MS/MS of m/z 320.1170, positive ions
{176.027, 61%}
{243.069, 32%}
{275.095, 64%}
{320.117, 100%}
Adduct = [M+H]+
Formula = C16H18ClN3O2
Fragments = 275.095 C15H16ClN2O+; 243.069 C14H12ClN2+; 176.027 C10H7ClN+
Rdbe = 9
Groups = amide; methoxy; tertiary amine; benzene ring; pyridine; pyrrolidine; aryl chloride
Smiles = COC1CC(C(N)=O)N(Cc2ccc(Cl)c3cccnc23)C1
Instrument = Bruker timsTOF Pro 2
Collision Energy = 20 eV
Ccs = 166.1
